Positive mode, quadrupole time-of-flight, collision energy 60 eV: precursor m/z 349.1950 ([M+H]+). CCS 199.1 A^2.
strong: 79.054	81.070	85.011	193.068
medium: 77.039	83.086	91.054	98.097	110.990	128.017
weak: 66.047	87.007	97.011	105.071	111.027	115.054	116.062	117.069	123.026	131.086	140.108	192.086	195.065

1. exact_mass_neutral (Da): 348.1871
2. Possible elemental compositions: C19H28N2O2S (+1.6 ppm), C14H23F3N6O (-2.4 ppm), C21H29ClO2 (+6.1 ppm), C11H27ClF2N6O2 (+7.2 ppm); 43 CHNOPSFCl formulas within 10 ppm
3. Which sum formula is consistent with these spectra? C19H28N2O2S
4. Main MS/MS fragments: 193.068 C11H13OS+; 98.097 C6H12N+; 85.011 C4H5S+; 81.070 C6H9+; 79.054 C6H7+
5. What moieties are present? amide, thiophene
6. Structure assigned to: 5-cyclohexyl-N-(4-acetamidocyclohexyl)thiophene-3-carboxamide
7. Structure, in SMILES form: c1sc(C2CCCCC2)cc1C(=O)NC1CCC(NC(C)=O)CC1
